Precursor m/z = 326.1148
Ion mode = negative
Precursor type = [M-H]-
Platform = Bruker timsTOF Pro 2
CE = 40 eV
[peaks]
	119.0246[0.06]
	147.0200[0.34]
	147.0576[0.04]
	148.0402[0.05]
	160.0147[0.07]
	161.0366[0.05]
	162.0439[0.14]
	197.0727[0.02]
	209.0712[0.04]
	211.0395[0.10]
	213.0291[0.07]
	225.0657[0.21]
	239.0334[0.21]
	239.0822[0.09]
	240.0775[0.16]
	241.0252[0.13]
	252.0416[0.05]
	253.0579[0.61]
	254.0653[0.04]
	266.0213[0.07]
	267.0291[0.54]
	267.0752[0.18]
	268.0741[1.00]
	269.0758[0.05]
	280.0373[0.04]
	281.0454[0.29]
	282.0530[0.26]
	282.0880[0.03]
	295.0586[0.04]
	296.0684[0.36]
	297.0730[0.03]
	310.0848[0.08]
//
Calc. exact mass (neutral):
327.1219
Report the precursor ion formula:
C17H16N3O4-
Fragmentation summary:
296.0684 C15H10N3O4-; 282.0530 C14H8N3O4-; 281.0454 C14H7N3O4-; 268.0741 C14H10N3O3-; 147.0200 C7H3N2O2-
Annotate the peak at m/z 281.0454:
C14H7N3O4-
Which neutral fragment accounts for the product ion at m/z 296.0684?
C2H6
Proposed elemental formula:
C17H17N3O4
Calculate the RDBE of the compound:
11
Structural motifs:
methoxy; benzene ring; pyridine
State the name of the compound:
4-[3-(3,4-dimethoxyphenyl)-1,2,4-oxadiazol-5-yl]-6-ethyl-1,2-dihydropyridin-2-one
Translate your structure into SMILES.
CCc1cc(-c2nc(-c3ccc(OC)c(OC)c3)no2)cc(=O)[nH]1
